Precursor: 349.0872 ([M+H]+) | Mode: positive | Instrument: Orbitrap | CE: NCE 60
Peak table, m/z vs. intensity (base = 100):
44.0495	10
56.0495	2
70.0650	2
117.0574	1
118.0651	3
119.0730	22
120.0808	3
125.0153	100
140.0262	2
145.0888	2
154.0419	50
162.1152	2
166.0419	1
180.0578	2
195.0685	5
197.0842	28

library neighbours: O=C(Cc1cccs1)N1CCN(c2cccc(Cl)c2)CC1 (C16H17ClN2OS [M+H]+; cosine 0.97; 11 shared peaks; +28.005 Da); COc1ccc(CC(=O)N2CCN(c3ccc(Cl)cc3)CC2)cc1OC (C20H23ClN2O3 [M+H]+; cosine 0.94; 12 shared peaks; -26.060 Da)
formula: C18H18Cl2N2O
precursor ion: C18H19Cl2N2O+
fragments: 197.0842 C10H14ClN2+; 154.0419 C8H9ClN+; 125.0153 C7H6Cl+; 119.0730 C8H9N+; 44.0495 C2H6N+
smiles: O=C(Cc1ccc(Cl)cc1)N1CCN(c2ccc(Cl)cc2)CC1
